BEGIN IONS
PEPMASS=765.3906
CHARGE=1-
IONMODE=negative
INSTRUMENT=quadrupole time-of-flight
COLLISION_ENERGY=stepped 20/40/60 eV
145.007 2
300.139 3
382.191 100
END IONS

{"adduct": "[2M-H]-", "formula": "C17H29N5O3S", "smiles": "Cn1cc(S(=O)(=O)NCC(=O)NC2CCN(CC3CCCC3)CC2)cn1"}
